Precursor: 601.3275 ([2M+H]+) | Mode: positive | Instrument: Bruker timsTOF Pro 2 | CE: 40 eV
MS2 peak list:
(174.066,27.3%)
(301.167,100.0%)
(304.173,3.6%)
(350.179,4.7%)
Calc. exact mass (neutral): 300.1586. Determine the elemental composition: C16H20N4O2. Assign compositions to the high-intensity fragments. 301.167 C16H21N4O2+; 174.066 C9H8N3O+. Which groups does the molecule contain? urea, pyridine, morpholine, imidazole. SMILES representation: O=C(NCc1ccn2ccnc2c1)N1CCOCC1C1CC1.
